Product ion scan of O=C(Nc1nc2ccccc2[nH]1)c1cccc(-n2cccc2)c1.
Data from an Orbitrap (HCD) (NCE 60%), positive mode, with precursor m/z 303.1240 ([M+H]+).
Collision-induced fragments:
<peaks>
(142.065 100) = C10H8N+
(160.076 69)
(170.060 44) = C11H8NO+
(115.054 30)
(141.057 20) = C10H7N+
(134.060 2)
</peaks>
